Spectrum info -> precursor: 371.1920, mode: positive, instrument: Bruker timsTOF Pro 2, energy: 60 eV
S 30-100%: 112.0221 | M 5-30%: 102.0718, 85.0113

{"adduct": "[M+H]+", "candidate_formulas": "C17H27FN4O2S (+2.3 ppm), C18H36Cl2OS (-4.5 ppm), C9H23F5N8O2 (-4.6 ppm), C12H28ClFN8S (+4.6 ppm), C16H27ClN6O2 (-9.9 ppm); 63 CHNOPSFCl formulas within 10 ppm", "formula": "C17H27FN4O2S", "smiles": "Cc1ncsc1CN1CC(F)CC1CN(C)CC(=O)N1CCOCC1"}
